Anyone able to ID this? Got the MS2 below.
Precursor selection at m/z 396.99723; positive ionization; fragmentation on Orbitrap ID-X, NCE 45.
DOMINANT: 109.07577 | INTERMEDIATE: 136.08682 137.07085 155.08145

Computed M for [M+H]+: 396.99723 - 1.0073 = 395.9900
Elemental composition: C14H13BrN4O3S, +2.0 ppm, RDBE 10.
Peak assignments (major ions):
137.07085 C7H9N2O+, loss of C7H5BrN2O2S
136.08682 C7H10N3+, loss of C7H4BrNO3S
109.07577 C6H9N2+, loss of C8H5BrN2O3S
Fragment-to-structure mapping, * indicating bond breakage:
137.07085 *C(=O)Cc1cnn(C)c1C
109.07577 *Cc1cnn(C)c1C
It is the C14H13BrN4O3S compound drawn as Cc1c(CC(=O)NS(=O)(=O)c2cc(Br)cc(C#N)c2)cnn1C.
